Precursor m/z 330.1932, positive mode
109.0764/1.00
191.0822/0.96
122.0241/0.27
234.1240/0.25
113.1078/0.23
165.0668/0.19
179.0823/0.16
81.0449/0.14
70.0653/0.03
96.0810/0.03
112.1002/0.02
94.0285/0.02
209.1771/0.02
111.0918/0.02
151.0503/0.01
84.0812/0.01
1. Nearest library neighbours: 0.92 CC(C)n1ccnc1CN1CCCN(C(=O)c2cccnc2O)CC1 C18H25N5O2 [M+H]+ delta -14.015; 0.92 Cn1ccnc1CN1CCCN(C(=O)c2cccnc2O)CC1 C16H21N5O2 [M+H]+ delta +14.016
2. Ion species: [M+H]+
3. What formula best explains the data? C17H23N5O2
4. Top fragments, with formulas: 191.0822 C10H11N2O2+; 122.0241 C6H4NO2+; 109.0764 C6H9N2+
5. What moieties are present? amide; tertiary amine; pyridine; imidazole
6. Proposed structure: N1(C(=O)c2cccnc2O)CCCN(Cc2nccn2CC)CC1
7. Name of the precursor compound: 3-{4-[(1-ethyl-1H-imidazol-2-yl)methyl]-1,4-diazepane-1-carbonyl}pyridin-2-ol
8. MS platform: Bruker timsTOF Pro 2
9. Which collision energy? 40 eV
10. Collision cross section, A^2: 172.2
